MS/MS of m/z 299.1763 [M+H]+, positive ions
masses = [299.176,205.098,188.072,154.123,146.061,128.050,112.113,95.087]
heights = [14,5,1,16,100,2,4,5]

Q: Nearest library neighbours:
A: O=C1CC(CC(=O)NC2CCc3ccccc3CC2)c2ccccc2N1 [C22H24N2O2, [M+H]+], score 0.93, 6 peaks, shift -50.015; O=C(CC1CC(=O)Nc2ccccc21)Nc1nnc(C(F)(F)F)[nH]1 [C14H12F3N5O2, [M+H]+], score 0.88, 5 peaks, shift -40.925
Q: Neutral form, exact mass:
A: 298.1681
Q: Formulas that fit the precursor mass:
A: C18H22N2O2 (+3.0 ppm), C13H22F4N2O (+7.4 ppm), C13H20F2N6 (-9.1 ppm); 24 CHNOPSFCl formulas within 10 ppm
Q: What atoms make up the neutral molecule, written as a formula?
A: C18H22N2O2
Q: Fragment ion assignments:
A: 205.098 C11H13N2O2+, 154.123 C9H16NO+, 146.061 C9H8NO+, 112.113 C7H14N+, 95.087 C7H11+
Q: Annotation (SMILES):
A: O=C1CC(CC(=O)NC2CC3(CCC3)C2)c2ccccc2N1
Q: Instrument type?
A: Bruker timsTOF Pro 2
Q: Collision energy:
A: 20 eV
Q: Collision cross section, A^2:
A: 176.8
